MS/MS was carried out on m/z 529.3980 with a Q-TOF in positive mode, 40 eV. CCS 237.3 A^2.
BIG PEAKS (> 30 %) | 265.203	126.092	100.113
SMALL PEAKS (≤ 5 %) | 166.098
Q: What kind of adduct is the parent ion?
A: [2M+H]+
Q: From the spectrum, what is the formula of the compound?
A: C14H24N4O
Q: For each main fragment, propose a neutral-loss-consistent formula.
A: 265.203 C14H25N4O+; 126.092 C7H12NO+; 100.113 C6H14N+
Q: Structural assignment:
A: Cc1[nH]ncc1CCCNC(=O)N1CCCCC1C
Q: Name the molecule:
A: 2-methyl-N-[3-(5-methyl-1H-pyrazol-4-yl)propyl]piperidine-1-carboxamide
